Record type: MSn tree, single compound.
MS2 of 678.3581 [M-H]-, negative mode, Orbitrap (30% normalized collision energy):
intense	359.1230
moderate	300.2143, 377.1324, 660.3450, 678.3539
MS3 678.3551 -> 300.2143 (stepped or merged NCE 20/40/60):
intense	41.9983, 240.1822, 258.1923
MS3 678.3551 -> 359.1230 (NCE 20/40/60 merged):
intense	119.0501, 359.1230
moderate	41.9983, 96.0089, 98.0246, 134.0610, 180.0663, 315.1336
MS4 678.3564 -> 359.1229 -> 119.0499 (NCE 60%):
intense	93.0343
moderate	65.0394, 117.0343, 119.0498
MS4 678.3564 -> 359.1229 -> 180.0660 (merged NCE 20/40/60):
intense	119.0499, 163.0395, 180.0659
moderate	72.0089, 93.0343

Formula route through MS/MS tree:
C30H48N9O9- -(C18H22N2O7)-> C12H26N7O2-
formula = C30H49N9O9
smiles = CC(C)C(NC(=O)C(CC(=O)O)NC(=O)C(CCCCN)NC(=O)C(N)CCCN=C(N)N)C(=O)NC(Cc1ccc(O)cc1)C(=O)O
name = Thymopentin
